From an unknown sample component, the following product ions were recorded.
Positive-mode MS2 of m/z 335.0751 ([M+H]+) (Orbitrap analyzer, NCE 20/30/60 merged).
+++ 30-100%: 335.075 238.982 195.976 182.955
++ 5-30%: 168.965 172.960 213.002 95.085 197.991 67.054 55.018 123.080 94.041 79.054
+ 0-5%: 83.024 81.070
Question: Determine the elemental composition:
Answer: C16H19BrN2O
Question: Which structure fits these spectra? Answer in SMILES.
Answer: CC(=NNC(=O)C1C2CCCCC21)c1ccc(Br)cc1
